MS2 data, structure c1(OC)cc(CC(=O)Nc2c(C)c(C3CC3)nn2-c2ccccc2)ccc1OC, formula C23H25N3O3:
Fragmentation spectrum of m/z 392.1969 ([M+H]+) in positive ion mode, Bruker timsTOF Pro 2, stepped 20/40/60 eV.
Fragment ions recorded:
m/z, norm. int. %, assignment
118.0655, 5, C8H8N+
130.0659, 10, 
132.0690, 8, 
151.0762, 25, C9H11O2+
173.0954, 6, 
214.1349, 71, C13H16N3+
240.1138, 9, C14H14N3O+
392.1980, 100, C23H26N3O3+
CCS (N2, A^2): 195.1
